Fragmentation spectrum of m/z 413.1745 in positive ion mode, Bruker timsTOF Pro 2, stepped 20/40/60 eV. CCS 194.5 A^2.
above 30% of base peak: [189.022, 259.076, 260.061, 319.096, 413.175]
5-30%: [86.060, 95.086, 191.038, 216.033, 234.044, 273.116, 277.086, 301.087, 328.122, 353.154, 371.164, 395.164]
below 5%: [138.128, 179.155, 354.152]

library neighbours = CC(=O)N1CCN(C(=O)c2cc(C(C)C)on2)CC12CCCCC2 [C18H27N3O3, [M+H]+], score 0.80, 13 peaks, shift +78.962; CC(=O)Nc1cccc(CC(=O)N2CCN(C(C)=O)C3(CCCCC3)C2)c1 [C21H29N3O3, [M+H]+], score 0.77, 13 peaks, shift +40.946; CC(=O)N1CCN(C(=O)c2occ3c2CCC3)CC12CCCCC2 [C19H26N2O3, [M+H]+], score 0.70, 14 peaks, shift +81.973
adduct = [M+H]+
neutral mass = 412.1666
candidate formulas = C22H25ClN4O2 (+1.5 ppm), C17H30FO8P (+2.4 ppm), C17H26Cl2N8 (+3.6 ppm), C19H31ClF2O3S (+5.3 ppm); 141 CHNOPSFCl formulas within 10 ppm
formula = C22H25ClN4O2
precursor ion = C22H26ClN4O2+
groups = amide; benzene ring; piperazine; pyrimidine; aryl chloride
smiles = CC(=O)N1CCN(C(=O)c2ccnc(-c3ccc(Cl)cc3)n2)CC12CCCCC2
